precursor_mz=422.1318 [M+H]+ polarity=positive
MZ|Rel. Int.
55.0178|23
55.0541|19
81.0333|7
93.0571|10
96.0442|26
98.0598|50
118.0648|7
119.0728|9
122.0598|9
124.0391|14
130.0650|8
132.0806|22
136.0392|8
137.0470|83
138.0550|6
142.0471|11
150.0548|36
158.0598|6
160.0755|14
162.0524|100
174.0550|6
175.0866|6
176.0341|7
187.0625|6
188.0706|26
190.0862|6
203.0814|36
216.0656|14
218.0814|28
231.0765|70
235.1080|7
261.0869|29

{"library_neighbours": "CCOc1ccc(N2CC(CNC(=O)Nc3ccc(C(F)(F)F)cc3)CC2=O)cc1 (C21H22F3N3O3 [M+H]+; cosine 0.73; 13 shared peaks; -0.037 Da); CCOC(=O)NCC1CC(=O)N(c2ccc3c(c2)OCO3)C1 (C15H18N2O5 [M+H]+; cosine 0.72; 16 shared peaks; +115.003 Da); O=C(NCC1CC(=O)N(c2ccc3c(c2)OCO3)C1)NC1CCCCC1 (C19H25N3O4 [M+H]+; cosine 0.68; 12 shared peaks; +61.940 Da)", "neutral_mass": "421.1249", "candidate_formulas": "C17H22ClF6NO2 (+0.5 ppm), C20H18F3N3O4 (-1.0 ppm), C13H18F3N9O2S (-2.6 ppm), C15H27ClF2NO6P (+3.0 ppm); 102 CHNOPSFCl formulas within 5 ppm", "formula": "C20H18F3N3O4", "smiles": "C(NC(=O)Nc1cccc(C(F)(F)F)c1)C1CC(=O)N(c2ccc3c(c2)OCO3)C1", "instrument": "Orbitrap ID-X", "collision_energy": "NCE 60"}
